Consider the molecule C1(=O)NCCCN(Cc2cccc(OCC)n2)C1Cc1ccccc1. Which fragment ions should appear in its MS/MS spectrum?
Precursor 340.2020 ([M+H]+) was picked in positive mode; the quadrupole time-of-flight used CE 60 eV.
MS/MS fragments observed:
77.0393:0.142 [C6H5+],79.0552:0.125 [C6H7+],80.0504:0.557 [C5H6N+],81.0345:0.103 [C5H5O+],91.0421:0.041 [C6H5N+],91.0548:0.124 [C7H7+],92.0497:0.026 [C6H6N+],93.0706:0.030 [C7H9+],103.0546:0.135 [C8H7+],105.0704:1.000 [C8H9+],108.0449:0.533 [C6H6NO+],115.0545:0.050 [C9H7+],117.0579:0.061 [C8H7N+],118.0652:0.041 [C8H8N+],130.0660:0.067 [C9H8N+],132.0814:0.092 [C9H10N+],134.0610:0.027 [C8H8NO+],136.0764:0.205 [C8H10NO+],137.0734:0.146 [C7H9N2O+],151.0879:0.044 [C8H11N2O+]
